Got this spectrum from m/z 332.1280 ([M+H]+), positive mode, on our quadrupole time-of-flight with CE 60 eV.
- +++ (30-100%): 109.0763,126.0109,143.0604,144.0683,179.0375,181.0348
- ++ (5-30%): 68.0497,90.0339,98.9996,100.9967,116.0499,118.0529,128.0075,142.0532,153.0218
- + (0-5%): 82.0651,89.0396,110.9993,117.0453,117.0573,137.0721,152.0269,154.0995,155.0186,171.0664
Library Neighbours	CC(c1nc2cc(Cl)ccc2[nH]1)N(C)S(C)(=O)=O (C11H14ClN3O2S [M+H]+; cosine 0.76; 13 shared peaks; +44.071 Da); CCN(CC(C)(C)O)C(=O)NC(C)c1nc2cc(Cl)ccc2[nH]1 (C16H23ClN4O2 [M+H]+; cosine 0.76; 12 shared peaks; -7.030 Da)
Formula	C16H18ClN5O
Fragments	179.0375 C9H8ClN2+; 153.0218 C7H6ClN2+; 144.0683 C9H8N2+; 143.0604 C9H7N2+; 109.0763 C6H9N2+
Smiles	Cc1n[nH]c(C)c1CC(=O)NC(C)c1nc2cc(Cl)ccc2[nH]1
